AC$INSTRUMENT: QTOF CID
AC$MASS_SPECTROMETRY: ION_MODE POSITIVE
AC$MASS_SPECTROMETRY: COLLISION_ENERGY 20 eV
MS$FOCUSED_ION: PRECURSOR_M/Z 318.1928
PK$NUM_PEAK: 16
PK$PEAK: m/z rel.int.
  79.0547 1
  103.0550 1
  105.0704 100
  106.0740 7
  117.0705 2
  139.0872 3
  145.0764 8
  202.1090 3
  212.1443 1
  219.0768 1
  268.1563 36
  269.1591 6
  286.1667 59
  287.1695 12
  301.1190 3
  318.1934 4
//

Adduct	[M+H]+
Neutral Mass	317.1852
Fragments	286.1667 C15H20N5O+, 268.1563 C15H18N5+, 105.0704 C8H9+
Neutral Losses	CH4O (methanol) to 286.1667
Formula	C16H23N5O2
Smiles	COC1(CO)CCN(c2nnnn2Cc2cccc(C)c2)CC1
